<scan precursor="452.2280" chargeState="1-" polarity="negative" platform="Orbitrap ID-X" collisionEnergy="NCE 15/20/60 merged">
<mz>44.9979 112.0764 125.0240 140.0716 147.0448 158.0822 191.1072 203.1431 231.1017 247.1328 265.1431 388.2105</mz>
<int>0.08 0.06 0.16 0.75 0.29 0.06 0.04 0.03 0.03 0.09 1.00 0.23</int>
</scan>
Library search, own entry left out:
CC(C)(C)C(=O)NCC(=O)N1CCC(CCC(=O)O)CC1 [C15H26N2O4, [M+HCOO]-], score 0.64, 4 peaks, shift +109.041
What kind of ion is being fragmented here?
[M+HCOO]-
Deduce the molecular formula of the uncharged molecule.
C22H33NO6
Which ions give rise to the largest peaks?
388.2105 C22H30NO5-, 265.1431 C15H21O4-, 147.0448 C9H7O2-, 140.0716 C7H10NO2-, 125.0240 C6H5O3-
What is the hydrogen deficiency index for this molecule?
7
So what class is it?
Organoheterocyclic compounds / Naphthofurans
Biosynthetic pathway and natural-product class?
Terpenoids / Sesquiterpenoids
Assigned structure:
CC(=O)NC(C(=O)OC1CCC(C)(C)C2CC=C3C(=O)OCC3(O)C12C)C(C)C
Proper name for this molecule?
Berkedrimane B
